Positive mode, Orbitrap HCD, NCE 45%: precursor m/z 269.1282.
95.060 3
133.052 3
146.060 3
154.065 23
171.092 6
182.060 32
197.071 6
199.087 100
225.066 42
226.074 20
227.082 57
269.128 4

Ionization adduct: [M+H]+. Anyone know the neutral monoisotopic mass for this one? 268.1212. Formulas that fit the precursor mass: C16H16N2O2 (-0.9 ppm), C9H16N8S (-3.5 ppm), C10H22Cl2N4 (-4.6 ppm); 11 CHNOPSFCl formulas within 5 ppm. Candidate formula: C16H16N2O2. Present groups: lactam, benzene ring, pyridine. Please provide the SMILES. CC(C)Oc1ccccc1-c1cnc2c(c1)CC(=O)N2.
